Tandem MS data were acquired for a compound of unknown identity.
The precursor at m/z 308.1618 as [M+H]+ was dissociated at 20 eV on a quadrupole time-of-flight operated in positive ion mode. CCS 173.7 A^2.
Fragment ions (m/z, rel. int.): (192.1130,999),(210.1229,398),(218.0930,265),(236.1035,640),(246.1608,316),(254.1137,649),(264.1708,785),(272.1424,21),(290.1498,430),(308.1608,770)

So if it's [M+H]+, the molecule itself is 308.1618 - 1.0073 = 307.1545 Da.
My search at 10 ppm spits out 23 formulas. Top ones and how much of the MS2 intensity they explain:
C13H18FN7O -3.8 ppm, 31%
C15H21N3O4 +4.3 ppm, 91%
C13H23F2N3OS +5.0 ppm, 38%
C10H22ClN7O2 +7.1 ppm, 38%
C9H22N7O3P +7.6 ppm, 38%
C10H22ClN7O2 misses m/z 246.1608; C15H21N3O4 gets it as C14H20N3O+.
The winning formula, C15H21N3O4, shows a +4.3 ppm deviation and RDBE 7.
Candidate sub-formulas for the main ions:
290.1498 C15H20N3O3+, loss of water (H2O)
264.1708 C14H22N3O2+, loss of carbon dioxide (CO2)
254.1137 C11H16N3O4+, loss of C4H6
246.1608 C14H20N3O+, loss of CH2O3
236.1035 C11H14N3O3+, loss of C4H8O
218.0930 C11H12N3O2+, loss of C4H10O2
210.1229 C10H16N3O2+, loss of C5H6O2
192.1130 C10H14N3O+, loss of C5H8O3
Taken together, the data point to Cc1nc(C2CCCN(C(=O)OCC3CC3)C2)[nH]c1C(=O)O (C15H21N3O4).
